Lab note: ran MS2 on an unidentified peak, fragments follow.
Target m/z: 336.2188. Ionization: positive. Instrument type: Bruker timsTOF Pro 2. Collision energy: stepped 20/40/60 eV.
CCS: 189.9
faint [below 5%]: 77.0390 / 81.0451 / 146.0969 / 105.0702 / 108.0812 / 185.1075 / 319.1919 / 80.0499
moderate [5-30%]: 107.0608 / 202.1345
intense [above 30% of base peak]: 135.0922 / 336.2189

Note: [M+H]+ assumed; M = 336.2188 - 1.0073 = 335.2115 Da.
18 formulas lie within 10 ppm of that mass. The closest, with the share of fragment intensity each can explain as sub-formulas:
C20H25N5 +1.6 ppm, 99%
C17H26FN5O -1.8 ppm, 99%
C19H30ClN3 -3.9 ppm, 98%
C17H29N5S -8.5 ppm, 99%
Tied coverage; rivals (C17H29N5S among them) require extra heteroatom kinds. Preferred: C20H25N5, +1.6 ppm, RDBE 11.
Working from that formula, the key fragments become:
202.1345 C12H16N3+, loss of C8H10N2
135.0922 C8H11N2+, loss of C12H15N3
107.0608 C6H7N2+, loss of C14H19N3
81.0451 C4H5N2+, loss of C16H21N3
77.0390 C6H5+, loss of C14H21N5; phenyl
Structure: c1(C)ccc(C)cc1-n1ncc(NC(C)c2cc3n(n2)CCC3)c1C (C20H25N5).
